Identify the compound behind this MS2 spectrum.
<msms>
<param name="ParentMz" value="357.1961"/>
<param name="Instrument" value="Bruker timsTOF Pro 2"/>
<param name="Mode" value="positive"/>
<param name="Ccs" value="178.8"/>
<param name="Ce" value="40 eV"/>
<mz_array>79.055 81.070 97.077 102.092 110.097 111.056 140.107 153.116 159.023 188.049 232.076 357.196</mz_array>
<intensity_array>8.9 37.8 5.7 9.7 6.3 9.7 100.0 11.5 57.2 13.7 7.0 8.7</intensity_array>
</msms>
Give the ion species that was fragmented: [M+H]+. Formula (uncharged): C16H28N4O3S. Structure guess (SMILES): C1OC2(CCCC2)CN(S(=O)(=O)c2c(C)cnn2C)C1CN(C)C.
